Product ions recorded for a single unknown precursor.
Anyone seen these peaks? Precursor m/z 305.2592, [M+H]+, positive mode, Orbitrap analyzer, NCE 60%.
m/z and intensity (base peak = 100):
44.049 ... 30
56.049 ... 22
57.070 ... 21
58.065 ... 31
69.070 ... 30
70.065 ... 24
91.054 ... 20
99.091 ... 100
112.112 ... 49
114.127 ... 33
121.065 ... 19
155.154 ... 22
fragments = 155.154 C9H19N2+; 114.127 C7H16N+; 112.112 C7H14N+; 99.091 C5H11N2+; 70.065 C4H8N+; 69.070 C5H9+; 58.065 C3H8N+; 44.049 C2H6N+
formula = C19H32N2O
groups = secondary amine, tertiary amine, benzene ring, piperazine
smiles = CC(C)(C)c1ccccc1OCCCCCN1CCNCC1
name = 2-tert-butylphenyl 5-(1-piperazinyl)pentyl ether
